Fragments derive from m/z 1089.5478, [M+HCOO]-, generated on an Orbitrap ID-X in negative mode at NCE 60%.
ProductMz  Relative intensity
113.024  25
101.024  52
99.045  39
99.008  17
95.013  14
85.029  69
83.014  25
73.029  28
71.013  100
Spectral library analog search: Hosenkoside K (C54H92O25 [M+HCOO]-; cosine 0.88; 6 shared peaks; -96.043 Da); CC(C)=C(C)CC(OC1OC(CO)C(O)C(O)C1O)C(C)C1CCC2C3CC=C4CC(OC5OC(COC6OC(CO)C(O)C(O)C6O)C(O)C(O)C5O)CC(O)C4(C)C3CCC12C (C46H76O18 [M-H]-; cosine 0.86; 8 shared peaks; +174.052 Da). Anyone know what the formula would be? C52H84O21. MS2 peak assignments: 101.024 C4H5O3-, 85.029 C4H5O2-, 71.013 C3H3O2-. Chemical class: Lipids and lipid-like molecules > Steroids and steroid derivatives > Steroidal glycosides. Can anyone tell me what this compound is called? Hoodigoside O. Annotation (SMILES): CC=C(C)C(=O)OC1C(C)OC(OC2C(C)OC(OC3CCC4(C)C(=CCC5C4CCC4(C)C(C(C)OC6OC(COC7OC(CO)C(O)C(O)C7O)C(O)C(O)C6O)CCC54O)C3)CC2OC)C(O)C1OC. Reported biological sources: Hoodia gordonii, Hoodia ruschii, Hoodia macrantha.
